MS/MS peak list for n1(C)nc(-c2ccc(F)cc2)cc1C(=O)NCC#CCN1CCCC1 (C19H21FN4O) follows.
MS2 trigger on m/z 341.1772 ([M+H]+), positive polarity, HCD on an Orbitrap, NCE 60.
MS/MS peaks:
over 30%	134.0397,203.0613 [C11H8FN2O+]
5 to 30%	70.0648 [C4H8N+],72.0804 [C4H10N+],175.0664 [C10H8FN2+]
up to 5%	84.0804 [C5H10N+]
